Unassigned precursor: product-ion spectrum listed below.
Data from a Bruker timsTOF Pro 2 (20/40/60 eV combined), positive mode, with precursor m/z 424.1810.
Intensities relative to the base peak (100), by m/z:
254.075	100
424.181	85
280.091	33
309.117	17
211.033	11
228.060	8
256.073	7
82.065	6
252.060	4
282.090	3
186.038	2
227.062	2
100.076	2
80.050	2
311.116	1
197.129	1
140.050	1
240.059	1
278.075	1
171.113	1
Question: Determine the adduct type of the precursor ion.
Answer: [M+H]+
Question: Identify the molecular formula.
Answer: C22H25N5O2S
Question: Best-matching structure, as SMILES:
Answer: O=C(CN1CCN(c2ncnc3sc(-c4ccccc4)cc23)CC1)N1CCOCC1
